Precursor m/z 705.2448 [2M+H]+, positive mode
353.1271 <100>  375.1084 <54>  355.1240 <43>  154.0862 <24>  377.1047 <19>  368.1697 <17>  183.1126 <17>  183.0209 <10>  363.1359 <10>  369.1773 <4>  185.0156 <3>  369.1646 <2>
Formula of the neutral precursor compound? C17H21ClN2O4
Assign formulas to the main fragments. 353.1271 C17H22ClN2O4+; 183.1126 C9H15N2O2+; 183.0209 C9H8ClO2+; 154.0862 C8H12NO2+
Notes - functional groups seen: urea, benzene ring, pyrrolidine, aryl chloride
Elucidated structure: C1COc2c(Cl)cc(CNC(=O)N3CCC4(CCOC4)C3)cc2O1
Instrument: Bruker timsTOF Pro 2
Which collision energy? 40 eV
CCS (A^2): 255.7
